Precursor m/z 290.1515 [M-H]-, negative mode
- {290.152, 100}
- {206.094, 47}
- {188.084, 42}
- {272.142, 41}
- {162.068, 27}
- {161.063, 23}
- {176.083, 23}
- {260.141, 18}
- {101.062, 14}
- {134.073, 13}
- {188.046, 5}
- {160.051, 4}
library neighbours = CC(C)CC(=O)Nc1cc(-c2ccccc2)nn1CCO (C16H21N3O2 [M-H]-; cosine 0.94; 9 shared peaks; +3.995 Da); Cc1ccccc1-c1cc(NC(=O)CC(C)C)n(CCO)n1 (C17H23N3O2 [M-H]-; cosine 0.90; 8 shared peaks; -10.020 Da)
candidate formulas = C8H21N9OS (-0.7 ppm), C15H21N3O3 (+1.7 ppm), C10H22ClN7O (+4.6 ppm); 14 CHNOPSFCl formulas within 10 ppm
formula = C15H21N3O3
neutral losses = H2O (water) to 272.142
rdbe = 7
groups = amide, alcohol, furan, pyrazole
smiles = C(C(=O)Nc1cc(-c2ccoc2C)nn1CCO)C(C)C
instrument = Bruker timsTOF Pro 2
collision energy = stepped 20/40/60 eV
ccs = 176.1
